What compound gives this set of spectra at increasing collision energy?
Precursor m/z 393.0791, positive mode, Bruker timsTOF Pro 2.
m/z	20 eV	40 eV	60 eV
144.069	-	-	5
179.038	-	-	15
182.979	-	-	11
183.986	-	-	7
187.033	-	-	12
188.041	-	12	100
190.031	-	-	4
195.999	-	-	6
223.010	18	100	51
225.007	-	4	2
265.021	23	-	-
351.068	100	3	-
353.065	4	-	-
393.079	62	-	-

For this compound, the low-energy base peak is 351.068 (C15H16ClN4O2S+) and the high-energy base peak is 188.041 (C10H8N2S+).
Which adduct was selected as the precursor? [M+H]+
Anyone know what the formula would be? C17H17ClN4O3S
Resolved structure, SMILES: C(c1csc(N(C(C)=O)c2ccc(Cl)cc2)n1)n1c(C(C)C)noc1=O
